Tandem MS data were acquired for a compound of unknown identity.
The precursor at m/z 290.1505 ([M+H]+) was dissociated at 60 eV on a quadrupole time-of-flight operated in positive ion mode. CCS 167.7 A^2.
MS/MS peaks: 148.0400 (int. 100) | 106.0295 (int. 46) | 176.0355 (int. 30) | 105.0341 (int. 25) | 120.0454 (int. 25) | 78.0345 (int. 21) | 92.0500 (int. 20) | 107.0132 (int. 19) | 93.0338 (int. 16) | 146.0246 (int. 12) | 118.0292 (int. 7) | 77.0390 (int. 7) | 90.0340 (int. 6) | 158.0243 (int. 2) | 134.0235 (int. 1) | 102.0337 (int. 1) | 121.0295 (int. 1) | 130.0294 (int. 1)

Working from [M+H]+: M = 290.1505 - 1.0073 = 289.1432 Da.
Within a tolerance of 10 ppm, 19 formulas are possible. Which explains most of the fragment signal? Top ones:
C8H19N9OS -0.4 ppm, 91%
C15H19N3O3 +2.0 ppm, 100%
C10H20ClN7O +5.0 ppm, 67%
C9H20N7O2P +5.6 ppm, 63%
Top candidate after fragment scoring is C15H19N3O3 at +2.0 ppm with RDBE 8.
The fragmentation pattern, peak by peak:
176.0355 C9H6NO3+, loss of C6H14N2
148.0400 C8H6NO2+, loss of C7H14N2O
146.0246 C8H4NO2+, loss of C7H16N2O
120.0454 C7H6NO+, loss of C8H14N2O2
106.0295 C6H4NO+, loss of C9H16N2O2
105.0341 C7H5O+, loss of C8H15N3O2; benzoyl
93.0338 C6H5O+, loss of C9H15N3O2
92.0500 C6H6N+, loss of C9H14N2O3
78.0345 C5H4N+, loss of C10H16N2O3
Compound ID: 8-(4-amino-3-methylpiperidine-1-carbonyl)-3,4-dihydro-2H-1,4-benzoxazin-3-one; molecular formula C15H19N3O3; SMILES CC1CN(C(=O)c2cccc3c2OCC(=O)N3)CCC1N
